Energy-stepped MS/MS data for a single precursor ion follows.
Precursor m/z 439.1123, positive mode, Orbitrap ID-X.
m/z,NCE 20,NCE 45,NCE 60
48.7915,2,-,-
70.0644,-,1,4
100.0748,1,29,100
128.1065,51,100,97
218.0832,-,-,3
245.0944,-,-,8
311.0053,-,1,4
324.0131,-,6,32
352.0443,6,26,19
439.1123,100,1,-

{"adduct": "[M+H]+", "formula": "C22H23BrN4O", "smiles": "Brc1ccc(-c2cn3c4ccccc4nc3n2CCCN2CCOCC2)cc1"}
